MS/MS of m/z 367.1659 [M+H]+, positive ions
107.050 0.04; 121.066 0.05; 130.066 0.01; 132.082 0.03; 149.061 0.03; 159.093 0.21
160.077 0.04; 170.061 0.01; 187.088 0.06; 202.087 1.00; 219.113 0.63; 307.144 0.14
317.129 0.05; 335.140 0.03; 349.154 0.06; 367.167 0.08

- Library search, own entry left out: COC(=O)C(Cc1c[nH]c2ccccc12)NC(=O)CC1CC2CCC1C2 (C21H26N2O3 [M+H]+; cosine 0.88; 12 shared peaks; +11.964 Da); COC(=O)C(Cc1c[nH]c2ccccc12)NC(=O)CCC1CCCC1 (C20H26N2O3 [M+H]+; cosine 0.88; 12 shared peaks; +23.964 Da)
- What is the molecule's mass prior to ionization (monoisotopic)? 366.1580
- Which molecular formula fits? C21H22N2O4
- Compound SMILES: [nH]1cc(CC(NC(=O)CCc2ccccc2O)C(=O)OC)c2ccccc12
- Instrument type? Bruker timsTOF Pro 2
- Energy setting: 20 eV
- Collision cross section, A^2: 182.1
